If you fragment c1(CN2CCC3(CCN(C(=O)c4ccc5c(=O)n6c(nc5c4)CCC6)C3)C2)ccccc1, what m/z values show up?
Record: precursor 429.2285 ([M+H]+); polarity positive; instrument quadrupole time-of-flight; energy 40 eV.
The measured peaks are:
strong (>30%): 91.054 [C7H7+]
medium (5-30%): 213.066 [C12H9N2O2+] 337.166 [C19H21N4O2+] 429.230 [C26H29N4O2+]
weak (<5%): 110.096 [C7H12N+] 282.124 [C16H16N3O2+]
Collision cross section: 211.2
